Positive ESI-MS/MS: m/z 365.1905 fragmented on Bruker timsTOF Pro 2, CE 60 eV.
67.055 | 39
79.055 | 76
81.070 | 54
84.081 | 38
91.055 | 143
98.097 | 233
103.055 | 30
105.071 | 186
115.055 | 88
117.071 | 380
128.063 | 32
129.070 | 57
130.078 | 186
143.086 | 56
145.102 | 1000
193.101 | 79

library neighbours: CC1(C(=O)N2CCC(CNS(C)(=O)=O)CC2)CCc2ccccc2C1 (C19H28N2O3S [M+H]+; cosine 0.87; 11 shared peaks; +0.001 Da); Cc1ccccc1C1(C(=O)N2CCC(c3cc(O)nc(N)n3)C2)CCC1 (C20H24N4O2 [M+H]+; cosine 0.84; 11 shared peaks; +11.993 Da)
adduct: [M+H]+
formula: C19H28N2O3S
smiles: CS(=O)(=O)NCC1CCCCN1C(=O)Cc1ccc2c(c1)CCCC2
